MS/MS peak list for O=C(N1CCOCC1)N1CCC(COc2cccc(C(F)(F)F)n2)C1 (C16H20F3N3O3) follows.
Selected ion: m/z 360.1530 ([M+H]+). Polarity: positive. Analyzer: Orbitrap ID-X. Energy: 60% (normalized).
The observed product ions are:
42.0338 4
67.0540 28
70.0285 53
82.0649 2
110.0598 15
114.0548 100
124.0391 6
162.0361 2
164.0317 13
176.0319 3
197.1283 2
273.0850 3
